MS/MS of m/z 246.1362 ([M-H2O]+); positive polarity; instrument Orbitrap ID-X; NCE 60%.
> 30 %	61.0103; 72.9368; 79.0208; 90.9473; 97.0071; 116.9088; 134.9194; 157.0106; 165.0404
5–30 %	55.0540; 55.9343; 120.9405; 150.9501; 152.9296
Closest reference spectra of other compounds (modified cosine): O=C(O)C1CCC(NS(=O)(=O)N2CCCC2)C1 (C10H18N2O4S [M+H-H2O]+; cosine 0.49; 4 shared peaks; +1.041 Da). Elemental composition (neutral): C14H20N2O3. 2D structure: Cc1cc(=O)c(C(=O)NC(C)(C)CO)cn1C1CC1.
